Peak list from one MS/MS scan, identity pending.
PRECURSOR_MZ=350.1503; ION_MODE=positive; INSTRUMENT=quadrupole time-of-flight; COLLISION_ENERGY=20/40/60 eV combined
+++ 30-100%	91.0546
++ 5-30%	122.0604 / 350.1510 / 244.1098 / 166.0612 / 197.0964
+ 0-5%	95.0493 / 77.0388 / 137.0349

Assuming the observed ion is [M+H]+, M is 350.1503 - 1.0073 = 349.1430 Da.
The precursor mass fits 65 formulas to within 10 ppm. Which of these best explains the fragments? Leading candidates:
C13H19N9OS -0.9 ppm, 100%
C20H19N3O3 +1.1 ppm, 100%
C17H20FN3O4 -2.2 ppm, 100%
C10H17F2N9O3 +2.2 ppm, 100%
C12H23N5O5S +3.0 ppm, 100%
Coverage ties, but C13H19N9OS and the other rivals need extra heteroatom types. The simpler C20H19N3O3 is right (+1.1 ppm; RDBE 13).
Going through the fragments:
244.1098 C13H14N3O2+, loss of C7H6O
197.0964 C14H13O+, loss of C6H7N3O2
166.0612 C7H8N3O2+, loss of C13H12O
122.0604 C7H8NO+, loss of C13H12N2O2
91.0546 C7H7+, loss of C13H13N3O3; benzyl/tropylium
Best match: N-{[4-(benzyloxy)phenyl]methyl}-1-methyl-6-oxo-1,6-dihydropyridazine-3-carboxamide (C20H19N3O3), SMILES O(Cc1ccccc1)c1ccc(CNC(=O)c2ccc(=O)n(C)n2)cc1
